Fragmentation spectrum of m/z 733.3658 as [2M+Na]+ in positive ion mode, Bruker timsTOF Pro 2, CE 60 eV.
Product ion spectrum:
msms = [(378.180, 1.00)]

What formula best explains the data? C20H25N3O3. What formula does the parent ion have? C40H50N6NaO6+. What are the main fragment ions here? 378.180 C20H25N3NaO3+.
